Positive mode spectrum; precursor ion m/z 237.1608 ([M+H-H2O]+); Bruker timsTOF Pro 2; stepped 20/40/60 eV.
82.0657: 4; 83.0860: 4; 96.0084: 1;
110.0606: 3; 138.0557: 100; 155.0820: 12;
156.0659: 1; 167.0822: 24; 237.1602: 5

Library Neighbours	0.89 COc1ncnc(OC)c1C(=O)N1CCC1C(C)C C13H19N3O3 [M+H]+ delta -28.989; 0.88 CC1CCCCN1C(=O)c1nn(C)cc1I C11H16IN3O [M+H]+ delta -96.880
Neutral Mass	254.1630
Candidate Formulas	C13H22N2O3 (+4.1 ppm), C11H24F2N2S (+5.0 ppm), C7H23N6O2P (+8.2 ppm); 7 CHNOPSFCl formulas within 10 ppm
Formula	C13H22N2O3
Precursor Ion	C13H21N2O2+
Fragments	167.0822 C8H11N2O2+, 155.0820 C7H11N2O2+, 138.0557 C7H8NO2+, 83.0860 C6H11+, 82.0657 C5H8N+
Smiles	CC(O)(CNC(=O)c1ncoc1C(C)C)C(C)C
